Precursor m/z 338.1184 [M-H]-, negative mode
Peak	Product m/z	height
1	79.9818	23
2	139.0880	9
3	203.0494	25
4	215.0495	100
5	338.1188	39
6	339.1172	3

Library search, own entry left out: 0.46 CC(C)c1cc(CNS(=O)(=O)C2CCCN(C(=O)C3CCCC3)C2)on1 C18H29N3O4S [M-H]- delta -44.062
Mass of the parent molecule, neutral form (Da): 339.1253
Possible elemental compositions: C9H20F3N3O7 (+1.0 ppm), C15H21N3O4S (+1.2 ppm), C8H18F5N7S (-2.3 ppm), C17H22ClNO4 (+5.7 ppm), C19H13N7 (+7.2 ppm); 58 CHNOPSFCl formulas within 10 ppm
Which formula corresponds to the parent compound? C15H21N3O4S
Name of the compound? N-[1-(3,5-dimethyl-1,2-oxazol-4-yl)ethyl]-2-(furan-2-yl)pyrrolidine-1-sulfonamide
What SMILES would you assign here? C1(c2ccco2)CCCN1S(=O)(=O)NC(C)c1c(C)noc1C
Instrument: Bruker timsTOF Pro 2
Energy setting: 20 eV
CCS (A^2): 174.5
